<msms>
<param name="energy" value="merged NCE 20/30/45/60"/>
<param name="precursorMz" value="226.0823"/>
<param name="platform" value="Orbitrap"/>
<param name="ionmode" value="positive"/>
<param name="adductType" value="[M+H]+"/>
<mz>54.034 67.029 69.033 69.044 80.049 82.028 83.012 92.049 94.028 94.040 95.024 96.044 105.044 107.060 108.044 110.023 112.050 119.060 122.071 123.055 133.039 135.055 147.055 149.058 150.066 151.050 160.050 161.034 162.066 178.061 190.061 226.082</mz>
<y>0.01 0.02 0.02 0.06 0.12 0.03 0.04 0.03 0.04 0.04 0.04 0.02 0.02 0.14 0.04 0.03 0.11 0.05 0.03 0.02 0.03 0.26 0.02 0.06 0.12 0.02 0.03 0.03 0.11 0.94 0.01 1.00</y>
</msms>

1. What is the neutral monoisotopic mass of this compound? 225.0750
2. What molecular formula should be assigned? C9H11N3O4
3. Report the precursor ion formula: C9H12N3O4+
4. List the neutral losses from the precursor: C5H8O4 (an anhydropentose) to 94.040
5. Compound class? Ethers
6. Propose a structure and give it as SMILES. N=c1ccn2c(n1)OC1C(O)C(CO)OC12
